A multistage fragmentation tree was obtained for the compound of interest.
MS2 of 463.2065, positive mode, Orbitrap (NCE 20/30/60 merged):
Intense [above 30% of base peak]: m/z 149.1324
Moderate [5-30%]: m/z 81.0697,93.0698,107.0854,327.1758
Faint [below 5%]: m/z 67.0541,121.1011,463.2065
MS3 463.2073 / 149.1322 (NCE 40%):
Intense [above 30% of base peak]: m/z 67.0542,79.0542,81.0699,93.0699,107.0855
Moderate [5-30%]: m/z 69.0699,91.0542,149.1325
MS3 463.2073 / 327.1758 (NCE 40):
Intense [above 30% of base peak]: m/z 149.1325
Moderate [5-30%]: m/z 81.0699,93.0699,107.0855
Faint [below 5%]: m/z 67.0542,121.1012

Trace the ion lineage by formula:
C24H32FN2O4S+, minus C13H15FN2O4S gives C11H17+
C24H32FN2O4S+, minus C3H8N2O2S gives C21H24FO2+
Adduct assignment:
[M+H]+
Based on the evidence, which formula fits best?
C24H31FN2O4S
Structure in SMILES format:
O=C(NS(=O)(=O)N1CCC1)c1cc(C2CC2)c(OCC23CC4CC(CC(C4)C2)C3)cc1F
